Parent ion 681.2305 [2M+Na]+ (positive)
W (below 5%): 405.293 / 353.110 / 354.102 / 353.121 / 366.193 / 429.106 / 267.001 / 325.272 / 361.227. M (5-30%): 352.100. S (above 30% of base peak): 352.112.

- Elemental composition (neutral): C17H19N3O2S
- What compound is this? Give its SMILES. NC(=O)c1cccc(CNC(=O)c2scnc2C2CCCC2)c1
- MS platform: Bruker timsTOF Pro 2
- CE: stepped 20/40/60 eV
- Collision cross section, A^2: 245.4
